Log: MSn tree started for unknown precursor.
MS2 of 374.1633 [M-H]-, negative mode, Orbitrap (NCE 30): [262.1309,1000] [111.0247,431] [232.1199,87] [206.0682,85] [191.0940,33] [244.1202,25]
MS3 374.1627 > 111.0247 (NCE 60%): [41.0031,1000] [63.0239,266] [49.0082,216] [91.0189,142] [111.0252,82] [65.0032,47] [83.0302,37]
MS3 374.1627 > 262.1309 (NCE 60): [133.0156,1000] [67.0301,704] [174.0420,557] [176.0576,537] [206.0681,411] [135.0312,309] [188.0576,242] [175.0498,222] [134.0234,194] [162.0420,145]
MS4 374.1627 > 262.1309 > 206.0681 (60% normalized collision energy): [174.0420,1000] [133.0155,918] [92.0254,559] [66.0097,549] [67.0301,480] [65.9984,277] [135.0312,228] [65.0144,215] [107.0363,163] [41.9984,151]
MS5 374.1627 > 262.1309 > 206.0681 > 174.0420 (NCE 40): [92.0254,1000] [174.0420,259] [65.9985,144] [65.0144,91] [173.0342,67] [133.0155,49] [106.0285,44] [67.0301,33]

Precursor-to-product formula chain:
C18H21FN5O3- -(C12H17N5O2)-> C6H4FO-
C18H21FN5O3- -(C6H5FO)-> C12H16N5O2- -(C4H8)-> C8H8N5O2- -(CH4O)-> C7H4N5O-
1. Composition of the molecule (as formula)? C18H22FN5O3
2. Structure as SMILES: CC(C)(C)n1ncc2c(=O)[nH]c(NCC(O)COc3ccc(F)cc3)nc21
